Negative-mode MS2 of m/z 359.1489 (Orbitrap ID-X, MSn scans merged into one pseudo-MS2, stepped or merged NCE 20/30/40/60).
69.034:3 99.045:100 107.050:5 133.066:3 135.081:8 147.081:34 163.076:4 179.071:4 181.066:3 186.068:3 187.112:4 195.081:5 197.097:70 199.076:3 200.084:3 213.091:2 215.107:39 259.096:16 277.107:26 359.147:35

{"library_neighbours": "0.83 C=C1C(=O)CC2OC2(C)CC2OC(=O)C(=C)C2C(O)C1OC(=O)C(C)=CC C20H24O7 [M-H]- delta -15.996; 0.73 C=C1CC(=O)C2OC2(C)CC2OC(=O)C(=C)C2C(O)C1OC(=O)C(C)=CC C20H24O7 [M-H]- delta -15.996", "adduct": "[M-H]-", "neutral_mass": "360.1573", "formula": "C20H24O6", "class": "Prenol lipids / Terpene lactones", "smiles": "CC1=CC(=O)C=C(C)C(OC(=O)C(C)=CC)C(O)C2C(=C)C(=O)OC2C1"}
